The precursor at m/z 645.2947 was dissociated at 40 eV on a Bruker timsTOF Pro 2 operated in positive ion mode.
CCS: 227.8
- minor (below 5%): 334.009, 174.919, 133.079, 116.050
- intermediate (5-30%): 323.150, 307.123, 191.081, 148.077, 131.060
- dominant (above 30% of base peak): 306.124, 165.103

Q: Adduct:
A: [2M+H]+
Q: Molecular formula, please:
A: C18H18N4O2
Q: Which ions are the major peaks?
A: 323.150 C18H19N4O2+, 306.124 C18H16N3O2+, 191.081 C10H11N2O2+, 165.103 C9H13N2O+, 148.077 C9H10NO+, 131.060 C8H7N2+
Q: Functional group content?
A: amide, nitrile, urea, benzene ring
Q: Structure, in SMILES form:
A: N#Cc1ccc(CNC(=O)NCCc2cccc(C(N)=O)c2)cc1
Q: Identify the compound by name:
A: 3-[2-({[(4-cyanophenyl)methyl]carbamoyl}amino)ethyl]benzamide
